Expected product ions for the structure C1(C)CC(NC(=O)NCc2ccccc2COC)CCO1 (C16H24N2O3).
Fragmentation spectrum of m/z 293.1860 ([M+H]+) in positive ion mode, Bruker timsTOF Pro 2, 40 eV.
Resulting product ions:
77.0389 0.06 C6H5+, 79.0547 0.03 C6H7+, 81.0702 0.04 C6H9+, 91.0546 0.16 C7H7+, 93.0703 0.32 C7H9+, 105.0703 0.46 C8H9+, 120.0812 1.00 C8H10N+, 146.0603 0.07 C9H8NO+
Ion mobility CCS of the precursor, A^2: 169.6
